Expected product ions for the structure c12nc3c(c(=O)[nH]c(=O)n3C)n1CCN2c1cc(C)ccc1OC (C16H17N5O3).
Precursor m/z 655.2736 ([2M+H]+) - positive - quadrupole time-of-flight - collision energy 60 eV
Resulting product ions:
peaks:
  - {mz: 166.0487, intensity: 53}
  - {mz: 285.1356, intensity: 96}
  - {mz: 328.1407, intensity: 999}
